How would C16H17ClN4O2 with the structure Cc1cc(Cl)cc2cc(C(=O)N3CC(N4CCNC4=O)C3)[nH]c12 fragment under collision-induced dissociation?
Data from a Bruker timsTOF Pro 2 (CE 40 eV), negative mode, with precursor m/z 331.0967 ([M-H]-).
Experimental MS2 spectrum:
# S [> 30 %]
164.0273,219.0331
# M [5–30 %]
163.0199,206.0379,245.0487,221.0489,192.0228,189.0217,218.0370,205.0293,244.0659,191.0150,288.0917
# W [≤ 5 %]
184.0648,233.0483,85.0405,207.0313,202.0450,190.0436,331.0962
Ion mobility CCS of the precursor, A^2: 182.9
